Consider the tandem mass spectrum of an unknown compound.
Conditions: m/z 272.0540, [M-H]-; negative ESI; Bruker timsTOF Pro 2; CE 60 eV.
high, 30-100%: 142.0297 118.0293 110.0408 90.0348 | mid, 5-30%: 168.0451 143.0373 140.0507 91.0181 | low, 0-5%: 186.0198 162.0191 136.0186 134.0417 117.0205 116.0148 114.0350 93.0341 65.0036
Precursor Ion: C12H9F3NO3-
Fragments: 143.0373 C9H5NO-, 142.0297 C9H4NO-, 118.0293 C7H4NO-, 117.0205 C7H3NO-, 110.0408 C6H5FN-, 91.0181 C6H3O-, 90.0348 C6H4N-, 65.0036 C4HO-
Formula: C12H10F3NO3
Rdbe: 7
Groups: carboxylic acid, amide, benzene ring, aryl fluoride
Smiles: O=C(O)c1ccc(NC(=O)C2CC(F)(F)C2)c(F)c1
Name: 4-(3,3-difluorocyclobutaneamido)-3-fluorobenzoic acid
